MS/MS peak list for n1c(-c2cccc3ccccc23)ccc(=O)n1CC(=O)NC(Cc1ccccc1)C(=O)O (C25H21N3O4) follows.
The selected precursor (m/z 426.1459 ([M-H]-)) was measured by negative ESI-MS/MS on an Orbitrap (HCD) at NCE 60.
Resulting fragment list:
41.9979 30 CNO-
72.0083 13 C2H2NO2-
82.0164 12
91.0545 13 C7H7-
118.0653 100 C8H8N-
147.0439 51
164.0703 24 C9H10NO2-
173.0707 6
192.0803 15
207.0673 26
208.0753 9
221.0704 17 C14H9N2O-
